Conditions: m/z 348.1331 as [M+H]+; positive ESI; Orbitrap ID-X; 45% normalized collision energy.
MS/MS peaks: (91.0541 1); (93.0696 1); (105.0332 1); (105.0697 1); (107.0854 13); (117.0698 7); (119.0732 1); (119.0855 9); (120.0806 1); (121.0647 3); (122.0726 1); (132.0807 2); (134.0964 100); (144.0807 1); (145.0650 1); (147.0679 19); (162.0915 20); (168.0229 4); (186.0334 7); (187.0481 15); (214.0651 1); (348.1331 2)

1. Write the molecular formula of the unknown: C18H16F3N3O
2. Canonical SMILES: Cc1cc(C)cc(NC(=O)Cn2c(C(F)(F)F)nc3ccccc32)c1
